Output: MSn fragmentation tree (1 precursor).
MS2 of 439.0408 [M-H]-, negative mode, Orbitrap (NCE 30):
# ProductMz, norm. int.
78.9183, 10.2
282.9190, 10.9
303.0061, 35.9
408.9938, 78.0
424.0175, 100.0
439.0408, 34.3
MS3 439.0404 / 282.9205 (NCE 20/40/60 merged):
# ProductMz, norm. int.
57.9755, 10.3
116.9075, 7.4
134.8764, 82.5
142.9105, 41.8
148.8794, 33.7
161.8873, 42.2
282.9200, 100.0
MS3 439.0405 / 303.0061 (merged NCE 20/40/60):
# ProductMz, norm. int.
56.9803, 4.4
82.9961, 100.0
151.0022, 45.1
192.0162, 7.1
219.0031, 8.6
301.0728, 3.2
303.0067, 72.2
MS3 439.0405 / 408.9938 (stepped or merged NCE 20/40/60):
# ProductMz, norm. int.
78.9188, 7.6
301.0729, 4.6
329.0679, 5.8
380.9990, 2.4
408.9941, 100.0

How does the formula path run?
C20H16BrN4O3-, minus C2H6 gives C18H10BrN4O3-
{"formula": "C20H17BrN4O3", "smiles": "COc1ccc(Nc2c(-c3ccccc3O)nc3cnc(Br)cn23)cc1OC"}
